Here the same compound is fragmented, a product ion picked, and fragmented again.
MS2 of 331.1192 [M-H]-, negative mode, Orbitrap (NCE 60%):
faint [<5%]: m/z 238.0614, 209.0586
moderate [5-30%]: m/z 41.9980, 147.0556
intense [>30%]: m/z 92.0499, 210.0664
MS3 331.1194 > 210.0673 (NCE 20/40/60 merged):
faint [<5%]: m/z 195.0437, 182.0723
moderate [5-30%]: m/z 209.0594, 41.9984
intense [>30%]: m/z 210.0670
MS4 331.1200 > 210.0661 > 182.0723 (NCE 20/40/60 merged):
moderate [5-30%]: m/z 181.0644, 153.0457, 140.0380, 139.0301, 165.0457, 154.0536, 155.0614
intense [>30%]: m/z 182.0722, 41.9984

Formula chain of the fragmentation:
C19H15N4O2- -(C7H7NO)-> C12H8N3O- -(CO)-> C11H8N3-
Formula: C19H16N4O2
Smiles: Cc1ccc2ncc3c(=O)n(CC(=O)Nc4ccccc4)[nH]c3c2c1
Name: 2-{8-METHYL-3-OXO-2H,3H,5H-PYRAZOLO[4,3-C]QUINOLIN-2-YL}-N-PHENYLACETAMIDE
